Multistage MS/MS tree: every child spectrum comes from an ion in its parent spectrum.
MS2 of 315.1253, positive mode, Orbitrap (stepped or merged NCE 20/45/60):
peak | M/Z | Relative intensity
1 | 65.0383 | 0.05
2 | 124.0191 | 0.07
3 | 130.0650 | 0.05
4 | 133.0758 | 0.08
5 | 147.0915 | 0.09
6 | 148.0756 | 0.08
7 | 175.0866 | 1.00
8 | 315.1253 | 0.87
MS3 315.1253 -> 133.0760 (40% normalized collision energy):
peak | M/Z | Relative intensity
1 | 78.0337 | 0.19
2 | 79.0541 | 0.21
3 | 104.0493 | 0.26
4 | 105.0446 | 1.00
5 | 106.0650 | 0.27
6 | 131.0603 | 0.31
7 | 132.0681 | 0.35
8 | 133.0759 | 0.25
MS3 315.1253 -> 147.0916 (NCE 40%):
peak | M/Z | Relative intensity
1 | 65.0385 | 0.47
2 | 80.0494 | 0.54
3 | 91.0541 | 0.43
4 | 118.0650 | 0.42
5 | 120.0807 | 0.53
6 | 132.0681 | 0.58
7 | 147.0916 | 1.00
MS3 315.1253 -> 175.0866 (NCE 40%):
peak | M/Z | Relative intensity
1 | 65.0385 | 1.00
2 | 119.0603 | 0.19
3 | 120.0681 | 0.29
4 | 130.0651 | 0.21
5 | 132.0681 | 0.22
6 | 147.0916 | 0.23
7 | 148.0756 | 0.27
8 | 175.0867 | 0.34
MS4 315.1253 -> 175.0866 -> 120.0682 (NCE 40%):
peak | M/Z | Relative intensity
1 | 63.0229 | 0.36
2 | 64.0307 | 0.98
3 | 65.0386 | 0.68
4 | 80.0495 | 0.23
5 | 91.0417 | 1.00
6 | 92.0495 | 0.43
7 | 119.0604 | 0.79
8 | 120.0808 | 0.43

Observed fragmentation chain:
C16H16FN4O2+ -(C8H7FN2O2)-> C8H9N2+
C16H16FN4O2+ -(C7H5FN2O2)-> C9H11N2+
C16H16FN4O2+ -(C6H5FN2O)-> C10H11N2O+ -(C3H3O)-> C7H8N2+
Question: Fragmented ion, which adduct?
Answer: [M+H]+
Question: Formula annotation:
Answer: C16H15FN4O2
Question: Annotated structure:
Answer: O=C(NCc1cncc(N2CCCC2=O)c1)c1cncc(F)c1
